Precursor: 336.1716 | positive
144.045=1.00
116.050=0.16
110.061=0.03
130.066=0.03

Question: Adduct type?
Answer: [M+H]+
Question: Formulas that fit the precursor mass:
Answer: C10H22FN9OS (-2.6 ppm), C20H21N3O2 (+2.8 ppm), C17H25N3O2S (-7.2 ppm); 36 CHNOPSFCl formulas within 10 ppm
Question: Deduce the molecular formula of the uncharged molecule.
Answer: C20H21N3O2
Question: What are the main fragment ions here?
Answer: 144.045 C9H6NO+; 116.050 C8H6N+; 110.061 C6H8NO+
Question: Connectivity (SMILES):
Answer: Cc1ccc(OC2CCN(C(=O)c3cccc4[nH]ccc34)CC2)nc1
Question: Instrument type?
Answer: Bruker timsTOF Pro 2
Question: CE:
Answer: 40 eV
Question: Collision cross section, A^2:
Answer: 177.7
